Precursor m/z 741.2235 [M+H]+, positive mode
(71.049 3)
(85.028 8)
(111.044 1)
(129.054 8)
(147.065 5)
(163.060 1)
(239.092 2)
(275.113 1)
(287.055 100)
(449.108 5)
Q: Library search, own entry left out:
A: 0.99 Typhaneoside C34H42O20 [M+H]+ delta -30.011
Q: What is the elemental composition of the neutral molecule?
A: C33H40O19
Q: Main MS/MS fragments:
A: 449.108 C21H21O11+, 287.055 C15H11O6+, 147.065 C6H11O4+, 129.054 C6H9O3+, 85.028 C4H5O2+
Q: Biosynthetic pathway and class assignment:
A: Shikimates and Phenylpropanoids; Flavonoids
Q: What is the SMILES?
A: O1C(C)C(O)C(O)C(O)C1OC1C(Oc2c(-c3ccc(O)cc3)oc3cc(O)cc(O)c3c2=O)OC(COC2OC(C)C(O)C(O)C2O)C(O)C1O
Q: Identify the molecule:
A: Clitorin
Q: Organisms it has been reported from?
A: Lysimachia nummularia, Lysimachia fortunei, Lysimachia christinae, Ginkgo biloba, among others
Q: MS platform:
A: Orbitrap ID-X
Q: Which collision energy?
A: NCE 20
